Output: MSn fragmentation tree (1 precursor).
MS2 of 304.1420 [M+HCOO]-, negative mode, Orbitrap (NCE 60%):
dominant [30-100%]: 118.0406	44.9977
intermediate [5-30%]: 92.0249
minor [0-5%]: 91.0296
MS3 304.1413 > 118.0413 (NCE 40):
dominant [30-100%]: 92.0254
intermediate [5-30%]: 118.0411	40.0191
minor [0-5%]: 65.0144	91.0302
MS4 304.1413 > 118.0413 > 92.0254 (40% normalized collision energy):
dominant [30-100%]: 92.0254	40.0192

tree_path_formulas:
C14H18N5O3- -(C8H14N2O3)-> C6H4N3- -(C2H2)-> C4H2N3-
FORMULA: C13H17N5O
SMILES: CC1NCCCC1NC(=O)c1cnc2nccn2c1
